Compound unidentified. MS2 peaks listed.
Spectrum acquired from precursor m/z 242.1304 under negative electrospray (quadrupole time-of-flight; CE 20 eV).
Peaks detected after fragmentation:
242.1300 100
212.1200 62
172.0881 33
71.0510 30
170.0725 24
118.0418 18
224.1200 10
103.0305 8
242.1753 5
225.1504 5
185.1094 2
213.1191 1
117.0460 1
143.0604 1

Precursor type [M-H]-; M(neutral) = 242.1304 + 1.0073 = 243.1377 Da.
Candidates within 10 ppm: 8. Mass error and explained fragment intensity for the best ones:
C14H17N3O +2.1 ppm, 64%
C9H17F4N3 +7.5 ppm, 12%
C7H14FN9 +8.5 ppm, 43%
Note: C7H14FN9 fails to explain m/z 212.1200, but C14H17N3O accounts for it as C13H14N3-.
Of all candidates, C14H17N3O explains the product ions best (+2.1 ppm, RDBE 8).
So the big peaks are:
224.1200 C14H14N3-, loss of water (H2O)
212.1200 C13H14N3-, loss of formaldehyde (CH2O)
172.0881 C10H10N3-, loss of C4H6O
170.0725 C10H8N3-, loss of C4H8O
118.0418 C6H4N3-, loss of C8H12O
103.0305 C6H3N2-, loss of C8H13NO
71.0510 C4H7O-, loss of C10H9N3
Annotated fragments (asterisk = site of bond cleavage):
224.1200 *CCC1C(*)C(C)(C)C1Nc1ccc(C#N)nc1
212.1200 *CC1C(*)C(C)(C)C1Nc1ccc(C#N)nc1
172.0881 *C(Nc1ccc(C#N)nc1)C(*)(C)C
170.0725 *C(Nc1ccc(C#N)nc1)C(*)(C)C
Final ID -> CC1(C)C(Nc2ccc(C#N)nc2)C2CCOC21 | C14H17N3O
